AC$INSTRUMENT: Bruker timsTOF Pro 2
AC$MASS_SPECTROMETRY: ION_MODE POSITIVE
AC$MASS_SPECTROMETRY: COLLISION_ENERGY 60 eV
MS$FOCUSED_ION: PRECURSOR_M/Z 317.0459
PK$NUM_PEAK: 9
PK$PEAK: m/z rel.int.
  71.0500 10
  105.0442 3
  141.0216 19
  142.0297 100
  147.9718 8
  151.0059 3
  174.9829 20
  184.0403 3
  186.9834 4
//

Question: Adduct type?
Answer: [M+H]+
Question: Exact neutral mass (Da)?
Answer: 316.0381
Question: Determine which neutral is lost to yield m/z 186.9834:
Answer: C6H10O3
Question: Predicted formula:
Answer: C13H14Cl2N2O3
Question: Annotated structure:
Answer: CC(=O)Nc1cc(Cl)c(NC(=O)C2CCCO2)c(Cl)c1
